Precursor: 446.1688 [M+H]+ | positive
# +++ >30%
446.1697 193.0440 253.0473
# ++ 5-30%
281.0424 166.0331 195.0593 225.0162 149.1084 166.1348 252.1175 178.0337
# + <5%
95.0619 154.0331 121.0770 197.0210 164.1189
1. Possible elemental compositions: C16H30F2N3O5PS (+0.8 ppm), C18H25F6N3OS (-1.6 ppm), C21H27N5O2S2 (+2.0 ppm), C16H27F3N3O6P (+5.8 ppm), C21H30ClFNO4P (+6.8 ppm); 200 CHNOPSFCl formulas within 10 ppm
2. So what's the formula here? C21H27N5O2S2
3. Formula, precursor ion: C21H28N5O2S2+
4. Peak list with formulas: 253.0473 C11H13N2OS2+; 252.1175 C12H18N3OS+; 225.0162 C9H9N2OS2+; 195.0593 C9H11N2OS+; 193.0440 C9H9N2OS+; 178.0337 C9H8NOS+; 166.1348 C9H16N3+; 149.1084 C9H13N2+
5. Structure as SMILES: Cc1sc2nc(CSC(C)C(=O)N3CCCCC3c3cnn(C)c3)[nH]c(=O)c2c1C
6. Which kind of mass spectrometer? Bruker timsTOF Pro 2
7. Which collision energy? 20/40/60 eV combined
8. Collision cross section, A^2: 208.0
